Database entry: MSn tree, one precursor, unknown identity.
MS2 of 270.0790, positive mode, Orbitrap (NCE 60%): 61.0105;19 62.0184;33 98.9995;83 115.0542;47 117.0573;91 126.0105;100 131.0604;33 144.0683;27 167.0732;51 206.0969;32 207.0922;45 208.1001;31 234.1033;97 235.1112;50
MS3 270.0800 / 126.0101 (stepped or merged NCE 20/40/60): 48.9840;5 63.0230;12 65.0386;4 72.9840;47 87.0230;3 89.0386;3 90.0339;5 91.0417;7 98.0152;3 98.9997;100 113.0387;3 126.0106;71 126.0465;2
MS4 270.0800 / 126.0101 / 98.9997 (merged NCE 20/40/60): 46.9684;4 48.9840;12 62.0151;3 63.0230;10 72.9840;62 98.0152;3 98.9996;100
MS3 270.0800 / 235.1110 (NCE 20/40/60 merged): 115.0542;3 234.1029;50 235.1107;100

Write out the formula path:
C15H13ClN3+, minus C9H8N2 gives C6H5ClN+, minus CHN gives C5H4Cl+
C15H13ClN3+, minus Cl gives C15H13N3+
ADDUCT	[M+H]+
FORMULA	C15H12ClN3
SMILES	Clc1ccc(Nc2cccc(-c3cn[nH]c3)c2)cc1
NAME	GKI-1
